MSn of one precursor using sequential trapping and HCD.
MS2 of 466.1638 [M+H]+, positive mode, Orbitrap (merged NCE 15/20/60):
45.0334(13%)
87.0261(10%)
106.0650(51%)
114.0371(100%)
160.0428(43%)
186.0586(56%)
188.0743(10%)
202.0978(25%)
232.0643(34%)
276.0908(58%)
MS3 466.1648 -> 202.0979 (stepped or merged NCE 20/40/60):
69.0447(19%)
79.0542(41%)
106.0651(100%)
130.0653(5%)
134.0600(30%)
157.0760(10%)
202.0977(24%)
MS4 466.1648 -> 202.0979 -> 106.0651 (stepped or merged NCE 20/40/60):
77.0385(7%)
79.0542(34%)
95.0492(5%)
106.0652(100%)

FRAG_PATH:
C21H28N3O7S+ -(C10H16O6S)-> C11H12N3O+ -(C4H4N2O)-> C7H8N+
1. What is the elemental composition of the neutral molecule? C21H27N3O7S
2. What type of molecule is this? Lactams / Beta lactams
3. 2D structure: CCOC(=O)OC(C)OC(=O)C1N2C(=O)C(NC(=O)C(N)c3ccccc3)C2SC1(C)C
4. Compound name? bacampicillin
